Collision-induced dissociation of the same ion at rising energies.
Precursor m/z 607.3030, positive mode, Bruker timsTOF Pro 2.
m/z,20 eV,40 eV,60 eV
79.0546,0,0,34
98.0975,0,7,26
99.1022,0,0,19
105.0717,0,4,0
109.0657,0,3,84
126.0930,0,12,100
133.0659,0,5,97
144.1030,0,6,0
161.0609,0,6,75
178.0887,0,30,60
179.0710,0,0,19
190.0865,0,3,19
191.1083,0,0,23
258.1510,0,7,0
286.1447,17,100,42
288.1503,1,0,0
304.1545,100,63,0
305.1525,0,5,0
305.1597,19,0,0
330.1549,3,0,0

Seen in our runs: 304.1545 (C17H22NO4+) tops the low-energy scan, 126.0930 (C7H12NO+) tops the high-energy scan.
- Which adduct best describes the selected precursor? [2M+H]+
- From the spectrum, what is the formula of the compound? C17H21NO4
- Identify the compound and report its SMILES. O=C(O)C(CNC(=O)C1COc2ccccc2C1)CC1CC1
